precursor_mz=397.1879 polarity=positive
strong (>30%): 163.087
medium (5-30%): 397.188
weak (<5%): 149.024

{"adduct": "[M+H]+", "neutral_mass": "396.1798", "formula": "C21H24N4O4", "precursor_ion": "C21H25N4O4+", "smiles": "CC1CCn2ncc(C(=O)N3CCN(C(=O)c4ccc5c(c4)OCO5)CC3)c2C1", "instrument": "Bruker timsTOF Pro 2", "collision_energy": "20 eV", "ccs": "196.0"}
